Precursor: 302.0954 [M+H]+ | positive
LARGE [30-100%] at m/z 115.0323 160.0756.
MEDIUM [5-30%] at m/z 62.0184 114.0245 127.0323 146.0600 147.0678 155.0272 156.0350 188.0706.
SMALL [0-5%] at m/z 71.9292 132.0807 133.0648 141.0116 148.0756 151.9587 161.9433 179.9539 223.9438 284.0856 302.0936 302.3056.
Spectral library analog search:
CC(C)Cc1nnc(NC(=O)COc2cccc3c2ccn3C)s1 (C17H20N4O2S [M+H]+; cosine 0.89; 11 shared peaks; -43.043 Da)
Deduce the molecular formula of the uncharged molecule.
C15H15N3O2S
Major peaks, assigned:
188.0706 C11H10NO2+; 160.0756 C10H10NO+; 115.0323 C4H7N2S+
Structure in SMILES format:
Cc1cnc(NC(=O)COc2cccc3c2ccn3C)s1
Instrument:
Orbitrap ID-X
Which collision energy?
NCE 30
